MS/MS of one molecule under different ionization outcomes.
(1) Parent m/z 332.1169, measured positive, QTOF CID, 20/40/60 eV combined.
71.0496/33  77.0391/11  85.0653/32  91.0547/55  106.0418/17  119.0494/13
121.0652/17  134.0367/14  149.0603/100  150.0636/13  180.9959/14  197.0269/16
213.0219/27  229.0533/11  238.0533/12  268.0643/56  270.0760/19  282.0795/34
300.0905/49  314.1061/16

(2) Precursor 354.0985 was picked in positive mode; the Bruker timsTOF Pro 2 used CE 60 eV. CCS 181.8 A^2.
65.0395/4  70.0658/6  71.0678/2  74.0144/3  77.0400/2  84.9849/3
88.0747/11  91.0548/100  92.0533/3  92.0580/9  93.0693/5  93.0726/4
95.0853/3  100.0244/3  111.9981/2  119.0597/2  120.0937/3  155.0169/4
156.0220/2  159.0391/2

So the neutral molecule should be 331.1096 from 332.1169 as [M+H]+; 331.1093 from 354.0985 as [M+Na]+.
- Elemental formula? C14H21NO6S
- Major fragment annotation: from the [M+H]+ precursor, 300.0905 C13H18NO5S+, 282.0795 C13H16NO4S+, 268.0643 C12H14NO4S+, 149.0603 C9H9O2+, 91.0547 C7H7+
- SMILES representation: COCC(CCO)NS(=O)(=O)c1cccc(C(=O)OC)c1C
